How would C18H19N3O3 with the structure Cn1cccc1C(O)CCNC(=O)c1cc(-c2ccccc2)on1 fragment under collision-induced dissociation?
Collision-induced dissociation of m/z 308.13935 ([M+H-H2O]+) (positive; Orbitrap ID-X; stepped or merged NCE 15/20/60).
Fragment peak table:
42.03368 : 12 C2H4N+; 79.05383 : 8 C6H7+; 120.08037 : 100 C8H10N+; 227.08159 : 3 C13H11N2O2+
